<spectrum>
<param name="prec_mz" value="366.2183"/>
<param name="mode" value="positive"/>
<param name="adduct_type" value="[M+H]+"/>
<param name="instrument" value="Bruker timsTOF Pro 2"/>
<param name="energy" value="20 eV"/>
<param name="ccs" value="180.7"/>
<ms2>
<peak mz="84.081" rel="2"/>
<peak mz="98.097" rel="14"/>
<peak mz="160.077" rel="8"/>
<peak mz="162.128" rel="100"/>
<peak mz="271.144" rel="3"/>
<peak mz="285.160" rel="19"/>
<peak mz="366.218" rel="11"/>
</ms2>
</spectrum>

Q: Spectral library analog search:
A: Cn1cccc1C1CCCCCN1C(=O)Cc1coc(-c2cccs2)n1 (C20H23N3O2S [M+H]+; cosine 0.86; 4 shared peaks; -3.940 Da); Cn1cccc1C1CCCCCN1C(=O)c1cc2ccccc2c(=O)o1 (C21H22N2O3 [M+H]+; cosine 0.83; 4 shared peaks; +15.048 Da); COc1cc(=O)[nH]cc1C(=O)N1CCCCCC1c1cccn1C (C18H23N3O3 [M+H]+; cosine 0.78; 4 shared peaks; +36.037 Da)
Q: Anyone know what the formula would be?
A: C22H27N3O2
Q: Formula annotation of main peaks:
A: 285.160 C17H21N2O2+; 271.144 C16H19N2O2+; 162.128 C11H16N+; 160.077 C10H10NO+; 98.097 C6H12N+
Q: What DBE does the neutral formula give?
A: 11
Q: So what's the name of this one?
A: 2-(5-methoxy-1H-indol-3-yl)-1-[2-(1-methyl-1H-pyrrol-2-yl)azepan-1-yl]ethan-1-one
Q: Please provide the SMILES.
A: COc1ccc2[nH]cc(CC(=O)N3CCCCCC3c3cccn3C)c2c1
